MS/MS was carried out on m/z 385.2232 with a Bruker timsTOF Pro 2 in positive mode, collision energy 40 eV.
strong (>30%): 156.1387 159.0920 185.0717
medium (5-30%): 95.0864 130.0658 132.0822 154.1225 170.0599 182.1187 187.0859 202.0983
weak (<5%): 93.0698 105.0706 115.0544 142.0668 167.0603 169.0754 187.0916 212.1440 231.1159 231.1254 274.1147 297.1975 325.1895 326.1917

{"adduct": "[M+H]+", "formula": "C21H28N4O3", "smiles": "NC(=O)NC(Cc1c[nH]c2ccccc12)C(=O)N1CCOC2(CCCCC2)C1", "name": "[3-(1H-indol-3-yl)-1-{1-oxa-4-azaspiro[5.5]undecan-4-yl}-1-oxopropan-2-yl]urea"}
